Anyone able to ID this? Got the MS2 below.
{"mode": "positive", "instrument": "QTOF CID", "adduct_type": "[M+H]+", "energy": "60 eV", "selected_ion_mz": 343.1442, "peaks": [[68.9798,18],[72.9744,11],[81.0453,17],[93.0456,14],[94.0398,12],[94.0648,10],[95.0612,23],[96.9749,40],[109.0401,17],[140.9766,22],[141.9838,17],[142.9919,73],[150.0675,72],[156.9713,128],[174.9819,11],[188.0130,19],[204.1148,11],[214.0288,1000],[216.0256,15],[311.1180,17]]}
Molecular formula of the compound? C14H22N4O4S. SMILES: c12cc(C(=O)N3CCCCC3COC)nn1CCN(C)S2(=O)=O.
